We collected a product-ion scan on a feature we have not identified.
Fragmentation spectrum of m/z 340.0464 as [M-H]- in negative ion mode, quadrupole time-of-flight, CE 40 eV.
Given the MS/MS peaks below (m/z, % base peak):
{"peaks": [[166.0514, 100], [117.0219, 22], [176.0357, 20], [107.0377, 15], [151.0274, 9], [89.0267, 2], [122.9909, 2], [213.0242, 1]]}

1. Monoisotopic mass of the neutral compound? 341.0533
2. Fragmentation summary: 176.0357 C9H6NO3-; 166.0514 C8H8NO3-; 117.0219 C7H3NO-
3. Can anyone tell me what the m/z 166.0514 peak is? C8H8NO3-
4. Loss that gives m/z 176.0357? C6H6F2OS
5. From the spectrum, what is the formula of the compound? C15H13F2NO4S
6. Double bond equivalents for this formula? 9
7. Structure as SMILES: COC(=O)c1ccc(NC(=O)Cc2ccsc2)c(OC(F)F)c1
